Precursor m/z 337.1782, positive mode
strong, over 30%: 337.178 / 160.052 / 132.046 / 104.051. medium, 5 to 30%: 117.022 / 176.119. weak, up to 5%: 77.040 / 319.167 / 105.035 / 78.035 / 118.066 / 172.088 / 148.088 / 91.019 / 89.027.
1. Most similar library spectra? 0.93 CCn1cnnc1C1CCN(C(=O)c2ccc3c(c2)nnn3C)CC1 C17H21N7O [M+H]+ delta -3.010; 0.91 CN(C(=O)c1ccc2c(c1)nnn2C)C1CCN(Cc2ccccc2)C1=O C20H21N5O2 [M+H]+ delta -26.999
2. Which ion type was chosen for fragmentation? [M+H]+
3. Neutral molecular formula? C18H20N6O
4. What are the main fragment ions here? 176.119 C10H14N3+, 160.052 C8H6N3O+, 104.051 C7H6N+
5. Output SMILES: Cn1nnc2cc(C(=O)Nc3cccnc3N3CCCCC3)ccc21
6. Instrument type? Bruker timsTOF Pro 2
7. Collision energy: stepped 20/40/60 eV
8. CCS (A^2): 185.4
